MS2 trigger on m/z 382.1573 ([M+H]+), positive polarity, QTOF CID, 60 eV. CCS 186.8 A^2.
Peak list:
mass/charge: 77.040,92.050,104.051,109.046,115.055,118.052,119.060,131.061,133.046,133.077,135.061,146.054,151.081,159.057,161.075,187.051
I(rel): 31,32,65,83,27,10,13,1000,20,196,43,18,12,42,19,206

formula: C21H20FN3O3
smiles: CC1C(c2cccc(F)c2)OCCN1C(=O)Cn1c(=O)cnc2ccccc21
